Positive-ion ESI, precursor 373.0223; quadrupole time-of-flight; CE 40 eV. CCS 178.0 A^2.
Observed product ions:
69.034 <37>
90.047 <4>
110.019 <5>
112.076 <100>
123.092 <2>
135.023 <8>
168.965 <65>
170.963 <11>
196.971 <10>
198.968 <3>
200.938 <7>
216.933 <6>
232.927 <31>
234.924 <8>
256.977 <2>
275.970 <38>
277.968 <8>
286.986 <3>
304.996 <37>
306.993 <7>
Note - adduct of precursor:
[M+H]+
Elemental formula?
C14H17BrN2O3S
Canonical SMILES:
Cc1cc(Br)ccc1S(=O)(=O)N1CCN(C(=O)C2CC2)C1
